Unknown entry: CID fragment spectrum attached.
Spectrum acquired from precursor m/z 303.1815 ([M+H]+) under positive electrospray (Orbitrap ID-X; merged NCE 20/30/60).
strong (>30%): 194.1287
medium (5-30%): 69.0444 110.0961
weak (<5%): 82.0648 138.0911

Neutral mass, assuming [M+H]+: 303.1815 - 1.0073 = 302.1742 Da.
Mass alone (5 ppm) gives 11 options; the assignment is C16H22N4O2, error -0.2 ppm, RDBE 8.
Observed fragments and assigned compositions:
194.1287 C10H16N3O+, loss of C6H7NO
110.0961 C7H12N+, loss of C9H11N3O2
82.0648 C5H8N+, loss of C11H15N3O2
69.0444 C3H5N2+, loss of C13H18N2O2
Likely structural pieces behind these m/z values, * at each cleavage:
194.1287 *CC1CCN(Cc2nc(C)no2)CC1
110.0961 *CC1CCN(C*)CC1
82.0648 *C1CCN(*)CC1
ID: C1(COc2ccnc(C)c2)CCN(Cc2nc(C)no2)CC1  FORMULA: C16H22N4O2
